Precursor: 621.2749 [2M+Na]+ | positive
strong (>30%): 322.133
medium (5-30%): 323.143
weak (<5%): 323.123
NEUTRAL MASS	299.1434
FORMULA	C17H18FN3O
INSTRUMENT	Bruker timsTOF Pro 2
COLLISION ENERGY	40 eV
CCS	249.2
